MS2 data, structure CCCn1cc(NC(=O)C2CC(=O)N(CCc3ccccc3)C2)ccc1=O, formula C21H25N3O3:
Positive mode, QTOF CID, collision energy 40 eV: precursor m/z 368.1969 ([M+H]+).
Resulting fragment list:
105.070 (80), 134.097 (38), 153.103 (11), 165.066 (34), 193.062 (32), 205.062 (11), 207.114 (100), 235.108 (73)
